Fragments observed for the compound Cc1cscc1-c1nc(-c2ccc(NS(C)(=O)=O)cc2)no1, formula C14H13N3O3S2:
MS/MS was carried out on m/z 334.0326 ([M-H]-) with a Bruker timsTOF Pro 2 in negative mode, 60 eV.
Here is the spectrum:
strong (>30%): 78.987 130.041 131.048
medium (5-30%): 63.964 158.036 209.027
weak (<5%): 103.030 116.038 146.035
Collision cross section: 184.0
